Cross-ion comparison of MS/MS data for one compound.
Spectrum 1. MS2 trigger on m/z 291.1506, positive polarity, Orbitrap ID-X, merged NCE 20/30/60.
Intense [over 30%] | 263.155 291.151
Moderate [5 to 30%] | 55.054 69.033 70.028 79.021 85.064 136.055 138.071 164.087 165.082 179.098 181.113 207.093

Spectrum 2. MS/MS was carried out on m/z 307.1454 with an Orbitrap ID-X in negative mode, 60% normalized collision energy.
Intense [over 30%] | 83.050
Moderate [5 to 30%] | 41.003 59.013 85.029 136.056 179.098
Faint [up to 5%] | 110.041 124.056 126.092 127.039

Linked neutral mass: 308.1539 from 291.1506 as [M+H-H2O]+, 308.1527 from 307.1454 as [M-H]-
Best-fit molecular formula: C16H21FN2O3
Determine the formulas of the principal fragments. from the [M-H]- precursor, 179.098 C10H12FN2-; 136.056 C8H7FN-; 83.050 C5H7O-; 59.013 C2H3O2-; 41.003 C2HO-
Predicted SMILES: CC(CC(=O)O)CC(=O)N1CCN(c2ccc(F)cc2)CC1
